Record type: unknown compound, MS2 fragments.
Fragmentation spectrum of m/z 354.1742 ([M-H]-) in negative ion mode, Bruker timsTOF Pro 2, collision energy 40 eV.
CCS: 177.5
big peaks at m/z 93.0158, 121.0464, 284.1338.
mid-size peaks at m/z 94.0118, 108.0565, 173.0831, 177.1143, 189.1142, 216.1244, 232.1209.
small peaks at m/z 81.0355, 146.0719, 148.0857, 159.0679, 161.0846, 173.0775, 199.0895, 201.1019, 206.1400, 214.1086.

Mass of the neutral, [M-H]- basis: 354.1742 + 1.0073 = 355.1815 Da
Of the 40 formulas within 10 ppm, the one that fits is C16H23F2N5O2 (-1.4 ppm, RDBE 7).
Key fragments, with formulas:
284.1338 C12H16F2N5O-, loss of C4H6O
216.1244 C11H14N5-, loss of C5H8F2O2
108.0565 C5H6N3-, loss of C11H16F2N2O2
94.0118 C2H2F2NO-, loss of C14H20N4O
93.0158 C3H3F2O-, loss of C13H19N5O
Fragment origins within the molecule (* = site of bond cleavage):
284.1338 *C(F)(F)C(=O)N1CC2(CN(C)CC2c2nnc(C)[nH]2)C1
108.0565 *CC(*)c1nnc(C)[nH]1
Pretty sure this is Cc1nnc(C2CN(C)CC23CN(C(=O)C(F)(F)C2(O)CCC2)C3)[nH]1 - formula checks out as C16H23F2N5O2.
